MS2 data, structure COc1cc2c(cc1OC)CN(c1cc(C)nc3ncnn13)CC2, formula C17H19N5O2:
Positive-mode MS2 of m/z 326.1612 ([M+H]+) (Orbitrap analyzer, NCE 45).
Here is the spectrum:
>30% | 162.077
5-30% | 146.072; 177.091; 228.102; 310.130; 326.161
<5% | 240.113; 296.115
